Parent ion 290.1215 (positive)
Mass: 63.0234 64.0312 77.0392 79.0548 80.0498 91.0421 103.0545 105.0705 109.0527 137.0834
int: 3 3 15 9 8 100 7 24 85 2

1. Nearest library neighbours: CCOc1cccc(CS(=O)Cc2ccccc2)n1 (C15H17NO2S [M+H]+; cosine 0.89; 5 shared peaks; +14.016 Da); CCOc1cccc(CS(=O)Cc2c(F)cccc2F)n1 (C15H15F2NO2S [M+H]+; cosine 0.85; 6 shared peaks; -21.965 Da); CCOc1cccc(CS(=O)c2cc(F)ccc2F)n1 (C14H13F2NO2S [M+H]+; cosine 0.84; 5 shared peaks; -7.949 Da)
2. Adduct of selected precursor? [M+H]+
3. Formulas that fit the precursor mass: C11H22F3NS2 (-1.2 ppm), C16H19NO2S (+2.0 ppm), C7H20ClN5O5 (-3.7 ppm), C9H19F3N3O2P (-8.6 ppm); 27 CHNOPSFCl formulas within 10 ppm
4. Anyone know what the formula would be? C16H19NO2S
5. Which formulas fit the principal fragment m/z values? 109.0527 C6H7NO+; 105.0705 C8H9+; 91.0421 C6H5N+
6. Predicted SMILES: CCOc1cccc(CS(=O)Cc2ccccc2C)n1
7. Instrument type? Bruker timsTOF Pro 2
8. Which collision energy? 60 eV
9. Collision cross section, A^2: 161.7
